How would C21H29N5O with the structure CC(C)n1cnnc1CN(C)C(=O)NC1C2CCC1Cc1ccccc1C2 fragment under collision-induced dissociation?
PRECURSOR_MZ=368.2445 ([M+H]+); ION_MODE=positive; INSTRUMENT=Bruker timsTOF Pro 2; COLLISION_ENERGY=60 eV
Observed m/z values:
70.041 / 100 [C2H4N3+]; 82.041 / 5 [C3H4N3+]
112.087 / 32 [C5H10N3+]; 113.083 / 9 [C4H9N4+]
117.071 / 2 [C9H9+]; 128.063 / 3 [C10H8+]
129.070 / 8 [C10H9+]; 141.070 / 3 [C11H9+]
